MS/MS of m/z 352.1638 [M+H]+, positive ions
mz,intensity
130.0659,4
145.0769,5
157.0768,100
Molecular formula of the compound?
C18H20F3N3O
Sum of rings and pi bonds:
9
Known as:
N-{[4-(1H-imidazol-4-yl)phenyl]methyl}-4-(trifluoromethyl)cyclohexane-1-carboxamide
Structure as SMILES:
C1CC(C(F)(F)F)CCC1C(=O)NCc1ccc(-c2c[nH]cn2)cc1
Instrument:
Bruker timsTOF Pro 2
Energy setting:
40 eV
Collision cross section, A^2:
198.1
